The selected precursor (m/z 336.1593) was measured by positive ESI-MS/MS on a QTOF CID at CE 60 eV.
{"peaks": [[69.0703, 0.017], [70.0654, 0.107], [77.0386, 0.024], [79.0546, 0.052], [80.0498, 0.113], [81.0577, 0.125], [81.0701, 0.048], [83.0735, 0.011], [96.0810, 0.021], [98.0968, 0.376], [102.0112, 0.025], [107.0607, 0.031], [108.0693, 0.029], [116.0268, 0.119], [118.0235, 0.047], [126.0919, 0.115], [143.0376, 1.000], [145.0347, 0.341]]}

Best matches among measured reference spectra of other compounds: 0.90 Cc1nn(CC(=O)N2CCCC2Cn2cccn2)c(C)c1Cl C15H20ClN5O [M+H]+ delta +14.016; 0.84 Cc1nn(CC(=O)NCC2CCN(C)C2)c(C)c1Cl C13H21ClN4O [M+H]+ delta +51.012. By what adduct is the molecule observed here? [M+H]+. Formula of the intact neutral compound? C16H22ClN5O. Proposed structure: Cc1nn(CC(=O)N2CCCCC2Cn2cccn2)c(C)c1Cl.
